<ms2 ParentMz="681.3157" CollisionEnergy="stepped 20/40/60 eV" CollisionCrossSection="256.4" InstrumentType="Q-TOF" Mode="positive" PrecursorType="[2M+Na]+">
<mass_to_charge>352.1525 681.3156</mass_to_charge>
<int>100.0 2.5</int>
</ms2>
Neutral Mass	329.1627
Formula	C19H23NO4
Rdbe	9
